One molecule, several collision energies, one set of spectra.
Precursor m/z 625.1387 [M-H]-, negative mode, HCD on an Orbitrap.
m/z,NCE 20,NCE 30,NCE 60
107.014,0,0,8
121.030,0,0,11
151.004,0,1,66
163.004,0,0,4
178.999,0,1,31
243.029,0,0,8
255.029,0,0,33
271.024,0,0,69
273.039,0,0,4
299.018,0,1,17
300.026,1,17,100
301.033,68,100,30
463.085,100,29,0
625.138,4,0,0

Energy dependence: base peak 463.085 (C21H19O12-) at low CE -> 300.026 (C15H8O7-) at high CE.
formula: C27H30O17
class: Flavonoid glycosides
name: Quercetin 3,4'-diglucoside
smiles: O=c1c(OC2OC(CO)C(O)C(O)C2O)c(-c2ccc(OC3OC(CO)C(O)C(O)C3O)c(O)c2)oc2cc(O)cc(O)c12
main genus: Allium
